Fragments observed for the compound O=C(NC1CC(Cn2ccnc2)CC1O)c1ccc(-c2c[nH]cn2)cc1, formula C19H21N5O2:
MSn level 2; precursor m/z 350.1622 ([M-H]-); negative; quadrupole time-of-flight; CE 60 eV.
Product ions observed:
over 30% at m/z 143.061 [C9H7N2-]; 142.053 [C9H6N2-]; 168.057 [C10H6N3-].
5 to 30% at m/z 141.045 [C9H5N2-]; 186.067 [C10H8N3O-]; 116.050 [C8H6N-]; 198.067 [C11H8N3O-]; 171.056 [C10H7N2O-]; 67.033; 212.083 [C12H10N3O-]; 252.114 [C15H14N3O-]; 156.069.
up to 5% at m/z 228.077 [C12H10N3O2-]; 114.034 [C8H4N-]; 210.067 [C12H8N3O-]; 182.072 [C11H8N3-]; 115.041 [C8H5N-]; 200.083 [C11H10N3O-]; 169.076; 222.104 [C14H12N3-].
Collision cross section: 198.0
